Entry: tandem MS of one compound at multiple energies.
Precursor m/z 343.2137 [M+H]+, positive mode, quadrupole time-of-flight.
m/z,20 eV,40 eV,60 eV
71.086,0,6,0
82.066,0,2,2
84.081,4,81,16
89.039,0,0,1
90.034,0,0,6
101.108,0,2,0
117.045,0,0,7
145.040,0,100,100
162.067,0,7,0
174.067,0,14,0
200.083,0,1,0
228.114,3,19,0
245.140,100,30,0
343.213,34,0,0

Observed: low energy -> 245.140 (C13H17N4O+) base peak; high energy -> 145.040 (C8H5N2O+) base peak.
- Fragment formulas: 245.140 C13H17N4O+, 228.114 C13H14N3O+, 174.067 C9H8N3O+, 145.040 C8H5N2O+, 84.081 C5H10N+
- Top-ranked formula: C19H26N4O2
- Putative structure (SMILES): CCC(CC)C(=O)N1CCC(NC(=O)c2n[nH]c3ccccc23)CC1
